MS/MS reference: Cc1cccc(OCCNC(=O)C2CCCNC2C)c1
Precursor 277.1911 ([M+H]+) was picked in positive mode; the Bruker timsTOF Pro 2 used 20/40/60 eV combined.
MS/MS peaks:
mz,intensity,formula
98.108,265,
126.093,497,C7H12NO+
171.106,461,C12H13N+
178.121,282,
277.190,999,
Collision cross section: 170.9
